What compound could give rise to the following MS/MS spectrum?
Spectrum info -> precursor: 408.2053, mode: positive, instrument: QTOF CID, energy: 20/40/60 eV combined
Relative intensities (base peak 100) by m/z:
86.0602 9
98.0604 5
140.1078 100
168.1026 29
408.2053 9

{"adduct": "[M+H]+", "formula": "C21H30ClN3O3", "smiles": "CC(C)C(C(=O)N1CCN(CCOc2ccc(Cl)cc2)CC1)N1CCCC1=O"}
